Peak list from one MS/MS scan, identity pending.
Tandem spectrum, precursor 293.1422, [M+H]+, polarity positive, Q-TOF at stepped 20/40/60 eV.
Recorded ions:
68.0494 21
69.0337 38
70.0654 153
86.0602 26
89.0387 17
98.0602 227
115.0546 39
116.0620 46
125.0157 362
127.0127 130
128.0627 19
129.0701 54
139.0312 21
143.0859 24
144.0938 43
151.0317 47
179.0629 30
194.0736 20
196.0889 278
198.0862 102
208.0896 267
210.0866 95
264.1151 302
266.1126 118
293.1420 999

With [M+H]+ as the ion type, we get M = 293.1422 - 1.0073 = 292.1349.
How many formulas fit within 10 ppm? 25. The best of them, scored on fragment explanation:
C11H18F2N4O3 +0.8 ppm, 70%
C16H21ClN2O +2.3 ppm, 82%
C15H21N2O2P +2.9 ppm, 80%
Looks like C16H21ClN2O is the answer: fragments fit, +2.3 ppm, RDBE 7.
Fragments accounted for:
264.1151 C15H19ClNO+, loss of CH3N
208.0896 C12H15ClN+, loss of C4H7NO
196.0889 C11H15ClN+, loss of C5H7NO
129.0701 C10H9+, loss of C6H13ClN2O
125.0157 C7H6Cl+, loss of C9H16N2O; chlorobenzyl
98.0602 C5H8NO+, loss of C11H14ClN
70.0654 C4H8N+, loss of C12H14ClNO; pyrrolinium (proline/pyrrolidine immonium)
This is 2-[(2-chlorophenyl)methyl]-1-(pyrrolidine-3-carbonyl)pyrrolidine (C16H21ClN2O): O=C(C1CCNC1)N1CCCC1Cc1ccccc1Cl
